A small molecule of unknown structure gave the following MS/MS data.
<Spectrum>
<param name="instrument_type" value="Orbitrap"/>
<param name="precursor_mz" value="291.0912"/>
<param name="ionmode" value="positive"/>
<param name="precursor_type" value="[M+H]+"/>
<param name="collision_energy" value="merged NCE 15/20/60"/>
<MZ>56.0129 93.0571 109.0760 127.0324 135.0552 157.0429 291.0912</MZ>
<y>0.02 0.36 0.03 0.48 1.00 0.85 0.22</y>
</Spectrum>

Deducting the [M+H]+ adduct from the precursor gives 291.0912 - 1.0073 = 290.0839 Da.
Got 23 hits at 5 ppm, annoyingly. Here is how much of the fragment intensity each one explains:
C13H14N4O2S +0.6 ppm, 100%
C12H16ClFN2O3 +2.0 ppm, 82%
C10H15FN4O3S -3.3 ppm, 100%
C8H9F3N8O -4.2 ppm, 51%
Coverage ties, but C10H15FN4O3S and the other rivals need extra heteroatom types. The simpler C13H14N4O2S is right (+0.6 ppm; RDBE 9).
What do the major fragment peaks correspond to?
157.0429 C6H9N2OS+, loss of C7H6N2O
135.0552 C7H7N2O+, loss of C6H8N2OS
127.0324 C5H7N2S+, loss of C8H8N2O2
93.0571 C6H7N+, loss of C7H8N3O2S
The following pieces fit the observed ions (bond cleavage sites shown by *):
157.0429 *Nc1nc2c(s1)COCC2
135.0552 *C(=O)NCc1cccnc1
93.0571 *Cc1cccnc1
Solution: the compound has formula C13H14N4O2S and SMILES c12sc(NC(=O)NCc3cccnc3)nc1CCOC2.
